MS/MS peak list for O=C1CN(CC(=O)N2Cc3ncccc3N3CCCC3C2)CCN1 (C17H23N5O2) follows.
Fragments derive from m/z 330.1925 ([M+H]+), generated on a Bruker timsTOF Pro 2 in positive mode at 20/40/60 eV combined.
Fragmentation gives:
x: 330.1931 intensity: 100 id: C17H24N5O2+
x: 302.1981 intensity: 46 id: C16H24N5O+
x: 202.1343 intensity: 14 id: C12H16N3+
x: 190.1342 intensity: 20 id: C11H16N3+
x: 188.1184 intensity: 12 id: C11H14N3+
x: 173.1059 intensity: 10 id: C11H13N2+
x: 113.0712 intensity: 47 id: C5H9N2O+
x: 85.0758 intensity: 69 id: C4H9N2+
